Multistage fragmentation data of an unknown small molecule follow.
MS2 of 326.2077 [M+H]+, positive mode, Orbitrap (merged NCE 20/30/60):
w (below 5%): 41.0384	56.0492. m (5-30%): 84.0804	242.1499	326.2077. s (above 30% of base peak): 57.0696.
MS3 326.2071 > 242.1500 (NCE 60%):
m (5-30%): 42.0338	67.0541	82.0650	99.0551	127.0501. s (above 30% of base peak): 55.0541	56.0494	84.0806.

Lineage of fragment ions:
C16H28N3O4+ -(C5H8O)-> C11H20N3O3+
1. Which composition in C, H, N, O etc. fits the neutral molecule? C16H27N3O4
2. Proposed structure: COCCN1C(=O)CN(C2CCN(C(=O)C(C)(C)C)CC2)C1=O
